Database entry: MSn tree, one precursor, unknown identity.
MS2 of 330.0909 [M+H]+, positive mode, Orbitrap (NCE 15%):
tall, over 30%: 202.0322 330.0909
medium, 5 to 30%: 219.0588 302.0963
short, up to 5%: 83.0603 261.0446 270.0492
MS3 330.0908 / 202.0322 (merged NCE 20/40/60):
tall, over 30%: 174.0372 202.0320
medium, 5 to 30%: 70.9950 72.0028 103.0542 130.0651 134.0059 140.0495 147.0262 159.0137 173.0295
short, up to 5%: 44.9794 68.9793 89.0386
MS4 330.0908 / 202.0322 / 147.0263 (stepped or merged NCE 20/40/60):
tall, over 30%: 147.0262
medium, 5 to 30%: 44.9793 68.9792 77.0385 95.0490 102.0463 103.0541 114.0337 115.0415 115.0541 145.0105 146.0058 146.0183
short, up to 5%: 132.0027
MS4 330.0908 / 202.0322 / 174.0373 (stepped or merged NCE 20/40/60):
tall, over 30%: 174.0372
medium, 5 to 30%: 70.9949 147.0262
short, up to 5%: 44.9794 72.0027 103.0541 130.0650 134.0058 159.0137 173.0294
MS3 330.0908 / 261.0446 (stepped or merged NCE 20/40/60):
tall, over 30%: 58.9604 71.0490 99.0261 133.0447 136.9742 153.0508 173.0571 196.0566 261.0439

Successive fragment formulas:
C16H16N3O3S+, minus C5H8N2O2 gives C11H8NOS+, minus C2HNO gives C9H7S+
C16H16N3O3S+, minus C5H8N2O2 gives C11H8NOS+, minus CO gives C10H8NS+
{"formula": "C16H15N3O3S", "smiles": "Cc1csc(-c2cccc(C(=O)NC3CCC(=O)NC3=O)c2)n1"}
